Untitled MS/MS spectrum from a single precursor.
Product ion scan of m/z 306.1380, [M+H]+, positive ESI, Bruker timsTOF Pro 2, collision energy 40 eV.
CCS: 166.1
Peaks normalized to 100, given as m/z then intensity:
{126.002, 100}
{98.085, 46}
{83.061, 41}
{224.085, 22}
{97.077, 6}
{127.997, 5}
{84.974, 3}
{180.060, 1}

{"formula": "C14H19N5OS", "smiles": "Cc1nscc1C(=O)N1CCN(C)C(c2nccn2C)C1", "name": "1-methyl-4-(3-methyl-1,2-thiazole-4-carbonyl)-2-(1-methyl-1H-imidazol-2-yl)piperazine"}
